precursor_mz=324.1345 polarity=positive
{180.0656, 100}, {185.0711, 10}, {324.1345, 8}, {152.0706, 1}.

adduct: [M+H]+
formula: C18H17N3O3
smiles: Cc1cc(=O)c(OCC(=O)Nc2cccc3cccnc23)cn1C
instrument: Orbitrap ID-X
collision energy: NCE 15
